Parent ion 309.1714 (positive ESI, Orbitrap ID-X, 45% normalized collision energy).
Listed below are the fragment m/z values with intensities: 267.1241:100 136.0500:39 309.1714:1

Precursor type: [M+H]+. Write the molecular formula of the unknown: C18H20N4O. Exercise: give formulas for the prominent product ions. 267.1241 C15H15N4O+. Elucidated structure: Cc1cc(C)cc(Nc2nc3ccncc3n(C(C)C)c2=O)c1. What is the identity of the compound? 2-[(3,5-DIMETHYLPHENYL)AMINO]-4-(PROPAN-2-YL)-3H,4H-PYRIDO[3,4-B]PYRAZIN-3-ONE.
